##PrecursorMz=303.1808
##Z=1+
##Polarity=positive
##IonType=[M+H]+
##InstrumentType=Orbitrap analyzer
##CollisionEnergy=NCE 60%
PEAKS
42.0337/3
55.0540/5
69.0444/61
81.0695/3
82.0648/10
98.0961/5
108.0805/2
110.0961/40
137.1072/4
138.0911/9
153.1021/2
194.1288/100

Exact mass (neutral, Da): 302.1743. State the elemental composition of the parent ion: C16H23N4O2+. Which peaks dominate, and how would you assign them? 194.1288 C10H16N3O+, 138.0911 C8H12NO+, 110.0961 C7H12N+, 82.0648 C5H8N+, 69.0444 C3H5N2+. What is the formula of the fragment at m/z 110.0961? C7H12N+. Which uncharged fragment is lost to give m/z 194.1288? C6H7NO. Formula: C16H22N4O2. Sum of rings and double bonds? 8. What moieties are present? tertiary amine, pyridine, piperidine. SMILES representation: Cc1cc(OCC2CCN(Cc3nc(C)no3)CC2)ccn1.
